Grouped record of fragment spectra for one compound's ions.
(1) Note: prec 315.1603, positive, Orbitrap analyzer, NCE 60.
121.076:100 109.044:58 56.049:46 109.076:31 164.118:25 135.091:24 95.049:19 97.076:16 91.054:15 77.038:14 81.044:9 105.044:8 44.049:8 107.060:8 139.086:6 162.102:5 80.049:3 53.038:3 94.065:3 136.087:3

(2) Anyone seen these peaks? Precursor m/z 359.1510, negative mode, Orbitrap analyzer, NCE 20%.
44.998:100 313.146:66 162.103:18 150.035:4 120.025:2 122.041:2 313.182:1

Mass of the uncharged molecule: 314.1530 from 315.1603 as [M+H]+; 314.1528 from 359.1510 as [M+HCOO]-.
{"formula": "C17H19FN4O", "fragments": "from the [M+HCOO]- precursor, 313.146 C17H18FN4O-, 162.103 C9H12N3-", "smiles": "O=C(NCc1ccc(F)cc1)N1CCn2nc(C3CC3)cc2C1"}
